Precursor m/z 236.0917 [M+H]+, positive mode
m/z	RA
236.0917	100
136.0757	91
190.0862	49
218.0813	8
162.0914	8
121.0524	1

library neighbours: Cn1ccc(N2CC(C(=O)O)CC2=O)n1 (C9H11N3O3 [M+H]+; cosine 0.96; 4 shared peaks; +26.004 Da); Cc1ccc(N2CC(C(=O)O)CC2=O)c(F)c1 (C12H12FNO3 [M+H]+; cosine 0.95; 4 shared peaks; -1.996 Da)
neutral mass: 235.0845
formula: C12H13NO4
fragments: 218.0813 C12H12NO3+, 190.0862 C11H12NO2+, 162.0914 C10H12NO+, 136.0757 C8H10NO+
smiles: COc1ccccc1N1CC(C(=O)O)CC1=O
instrument: Orbitrap ID-X
collision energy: NCE 20%
